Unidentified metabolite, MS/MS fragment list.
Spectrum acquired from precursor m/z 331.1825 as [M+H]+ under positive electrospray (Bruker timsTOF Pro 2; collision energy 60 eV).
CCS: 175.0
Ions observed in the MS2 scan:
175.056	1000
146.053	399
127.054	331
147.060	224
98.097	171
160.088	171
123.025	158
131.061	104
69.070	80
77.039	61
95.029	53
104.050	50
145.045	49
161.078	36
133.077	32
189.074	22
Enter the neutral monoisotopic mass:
330.1744
Deduce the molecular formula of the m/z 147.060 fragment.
C10H8F+
Neutral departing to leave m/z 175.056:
C8H16N2O
State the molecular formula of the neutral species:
C19H23FN2O2
Total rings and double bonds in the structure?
9
Which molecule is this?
3-[5-(2-fluorophenyl)furan-2-yl]-N-(4-methylpiperidin-4-yl)propanamide
Structure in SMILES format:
CC1(NC(=O)CCc2ccc(-c3ccccc3F)o2)CCNCC1
